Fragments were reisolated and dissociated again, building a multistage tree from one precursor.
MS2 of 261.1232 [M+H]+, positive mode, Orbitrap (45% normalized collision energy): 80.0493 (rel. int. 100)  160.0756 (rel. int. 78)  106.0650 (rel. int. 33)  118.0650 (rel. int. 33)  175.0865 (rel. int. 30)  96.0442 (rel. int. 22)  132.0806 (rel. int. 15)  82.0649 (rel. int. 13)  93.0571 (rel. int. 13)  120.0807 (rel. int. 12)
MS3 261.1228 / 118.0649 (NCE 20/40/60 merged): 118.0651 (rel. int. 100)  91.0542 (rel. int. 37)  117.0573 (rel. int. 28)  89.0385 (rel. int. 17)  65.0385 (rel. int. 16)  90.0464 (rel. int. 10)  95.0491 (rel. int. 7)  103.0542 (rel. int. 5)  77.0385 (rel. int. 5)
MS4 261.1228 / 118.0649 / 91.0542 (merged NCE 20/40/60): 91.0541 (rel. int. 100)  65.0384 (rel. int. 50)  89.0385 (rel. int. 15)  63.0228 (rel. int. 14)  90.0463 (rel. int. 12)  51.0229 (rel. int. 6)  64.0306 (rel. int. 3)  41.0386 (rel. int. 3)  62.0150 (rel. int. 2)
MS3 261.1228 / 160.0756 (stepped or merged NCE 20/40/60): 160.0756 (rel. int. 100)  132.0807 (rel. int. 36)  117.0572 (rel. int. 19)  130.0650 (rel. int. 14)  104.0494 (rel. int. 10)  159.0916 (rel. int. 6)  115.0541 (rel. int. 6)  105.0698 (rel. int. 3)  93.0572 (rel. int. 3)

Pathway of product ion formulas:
C14H17N2O3+, minus C6H9NO3 gives C8H8N+, minus CHN gives C7H7+
C14H17N2O3+, minus C4H7NO2 gives C10H10NO+
{"formula": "C14H16N2O3", "smiles": "O=C(O)C1CCC(=O)N(C2CC2)C1c1ccncc1"}
